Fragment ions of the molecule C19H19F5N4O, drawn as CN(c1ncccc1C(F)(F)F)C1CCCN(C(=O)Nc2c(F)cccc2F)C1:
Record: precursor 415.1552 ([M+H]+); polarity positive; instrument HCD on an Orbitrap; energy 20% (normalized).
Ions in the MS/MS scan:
{239.099=999 260.137=755 84.081=640 286.117=354 415.156=105}
